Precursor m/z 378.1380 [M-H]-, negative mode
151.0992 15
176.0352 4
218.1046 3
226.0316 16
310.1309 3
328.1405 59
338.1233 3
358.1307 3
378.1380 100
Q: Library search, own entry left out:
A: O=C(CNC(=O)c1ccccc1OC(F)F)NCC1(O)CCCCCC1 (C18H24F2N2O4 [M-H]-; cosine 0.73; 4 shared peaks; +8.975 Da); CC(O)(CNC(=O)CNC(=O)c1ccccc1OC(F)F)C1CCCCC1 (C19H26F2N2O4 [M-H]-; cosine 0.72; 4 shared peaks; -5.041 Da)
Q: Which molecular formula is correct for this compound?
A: C17H19F2N5O3
Q: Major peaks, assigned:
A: 328.1405 C16H18N5O3-; 226.0316 C10H6F2NO3-; 218.1046 C10H12N5O-; 176.0352 C9H6NO3-; 151.0992 C7H11N4-
Q: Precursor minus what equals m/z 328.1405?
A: CF2
Q: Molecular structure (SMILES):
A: C(NC(=O)c1ccccc1OC(F)F)C(=O)N1CCCCC1c1nc[nH]n1
Q: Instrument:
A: Bruker timsTOF Pro 2
Q: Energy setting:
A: 20 eV
Q: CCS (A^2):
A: 190.3
